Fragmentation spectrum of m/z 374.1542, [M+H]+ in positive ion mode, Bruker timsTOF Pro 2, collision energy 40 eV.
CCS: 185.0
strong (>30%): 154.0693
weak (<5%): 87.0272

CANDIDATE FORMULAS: C19H23N3O3S (+2.4 ppm), C18H28ClNO3S (-2.5 ppm), C18H26Cl2FN3 (-5.0 ppm), C13H24N7O2PS (+5.2 ppm); 84 CHNOPSFCl formulas within 10 ppm
FORMULA: C19H23N3O3S
PRECURSOR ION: C19H24N3O3S+
FRAGMENTS: 154.0693 C8H12NS+
GROUPS: amide, imide, thiazole
SMILES: N(C(=O)CN1C(=O)C2C3C=CC(C3)C2C1=O)C(C)(C)c1nc(C)c(C)s1
